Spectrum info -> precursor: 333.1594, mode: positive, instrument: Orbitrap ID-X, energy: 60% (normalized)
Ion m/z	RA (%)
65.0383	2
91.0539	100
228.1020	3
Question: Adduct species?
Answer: [M+H]+
Question: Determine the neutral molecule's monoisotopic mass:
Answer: 332.1525
Question: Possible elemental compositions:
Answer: C21H20N2O2 (-1.1 ppm), C12H22FN6O2P (-1.4 ppm), C12H26ClFN2O5 (+2.1 ppm), C11H26FN2O6P (+2.6 ppm); 25 CHNOPSFCl formulas within 5 ppm
Question: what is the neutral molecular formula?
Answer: C21H20N2O2
Question: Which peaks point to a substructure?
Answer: 91.0539 = benzyl/tropylium
Question: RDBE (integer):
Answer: 13
Question: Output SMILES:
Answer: c12cccc3c(O)c(C(C)=NCc4ccccc4)c(=O)n(c13)CCC2
